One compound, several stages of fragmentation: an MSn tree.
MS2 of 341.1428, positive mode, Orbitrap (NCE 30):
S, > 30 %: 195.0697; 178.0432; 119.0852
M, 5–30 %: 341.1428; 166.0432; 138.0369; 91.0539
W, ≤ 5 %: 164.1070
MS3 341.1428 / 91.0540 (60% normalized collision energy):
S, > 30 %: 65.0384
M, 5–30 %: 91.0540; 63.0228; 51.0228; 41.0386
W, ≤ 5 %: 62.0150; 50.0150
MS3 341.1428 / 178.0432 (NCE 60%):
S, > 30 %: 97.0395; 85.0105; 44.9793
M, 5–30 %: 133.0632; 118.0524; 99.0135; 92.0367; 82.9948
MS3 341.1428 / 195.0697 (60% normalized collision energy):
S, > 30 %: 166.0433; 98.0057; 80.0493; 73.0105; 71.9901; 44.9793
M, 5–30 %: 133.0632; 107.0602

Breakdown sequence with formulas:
C18H21N4OS+, minus C11H14N4OS gives C7H7+
C18H21N4OS+, minus C10H13NO gives C8H8N3S+
C18H21N4OS+, minus C10H10O gives C8H11N4S+
adduct	[M+H]+
formula	C18H20N4OS
smiles	CCC(C(=O)NCCc1csc(-n2cccn2)n1)c1ccccc1
